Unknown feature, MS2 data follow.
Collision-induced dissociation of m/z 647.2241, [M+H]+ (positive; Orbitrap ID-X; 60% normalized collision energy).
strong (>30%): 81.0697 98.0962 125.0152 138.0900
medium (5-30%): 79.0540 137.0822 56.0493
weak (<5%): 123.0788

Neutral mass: 646.2163
Composition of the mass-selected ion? C30H40ClN6O4S2+
What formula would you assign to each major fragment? 138.0900 C6H10N4+; 137.0822 C6H9N4+; 125.0152 C7H6Cl+; 123.0788 C6H9N3+; 98.0962 C6H12N+; 81.0697 C6H9+; 79.0540 C6H7+; 56.0493 C3H6N+
Ion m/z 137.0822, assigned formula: C6H9N4+
Fragment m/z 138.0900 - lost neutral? C24H30ClN2O4S2
Indicative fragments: 125.0152 = chlorobenzyl
Which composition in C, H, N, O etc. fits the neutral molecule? C30H39ClN6O4S2
From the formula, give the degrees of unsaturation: 14
Notes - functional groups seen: primary amine; sulfonamide; benzene ring; pyrimidine; aryl chloride
Can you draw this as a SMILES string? CNc1nccc(CN(C2CCC(N)CC2)S(=O)(=O)c2ccc(S(=O)(=O)N(Cc3ccc(Cl)cc3)C3CCCC3)cc2)n1
Identify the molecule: Deltasonamide 2
